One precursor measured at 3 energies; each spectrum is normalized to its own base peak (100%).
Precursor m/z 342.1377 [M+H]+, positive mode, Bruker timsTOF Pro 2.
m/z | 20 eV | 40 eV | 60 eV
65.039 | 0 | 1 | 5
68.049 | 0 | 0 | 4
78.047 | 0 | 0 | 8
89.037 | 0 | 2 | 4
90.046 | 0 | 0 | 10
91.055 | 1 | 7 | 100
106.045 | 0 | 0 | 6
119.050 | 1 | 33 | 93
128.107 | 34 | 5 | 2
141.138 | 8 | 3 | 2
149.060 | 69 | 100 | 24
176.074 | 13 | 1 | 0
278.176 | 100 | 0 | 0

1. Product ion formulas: 176.074 C7H14NO2S+, 149.060 C9H9O2+, 128.107 C7H14NO+, 119.050 C8H7O+, 91.055 C7H7+
2. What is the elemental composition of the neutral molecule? C16H23NO5S
3. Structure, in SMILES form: CCN(CC1CCCO1)S(=O)(=O)Cc1cccc(C(=O)OC)c1
